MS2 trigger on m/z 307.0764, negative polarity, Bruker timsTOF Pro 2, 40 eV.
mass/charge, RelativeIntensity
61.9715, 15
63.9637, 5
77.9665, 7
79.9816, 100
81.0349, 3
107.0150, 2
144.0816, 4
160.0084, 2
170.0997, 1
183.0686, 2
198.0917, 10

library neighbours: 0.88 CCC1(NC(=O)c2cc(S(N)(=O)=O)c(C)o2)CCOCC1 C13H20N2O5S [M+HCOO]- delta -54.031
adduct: [M-H]-
formula: C14H16N2O4S
fragments: 198.0917 C13H12NO-, 79.9816 H2NO2S-, 77.9665 NO2S-, 63.9637 O2S-, 61.9715 NOS-
smiles: CCc1ccc(NC(=O)c2cc(S(N)(=O)=O)c(C)o2)cc1
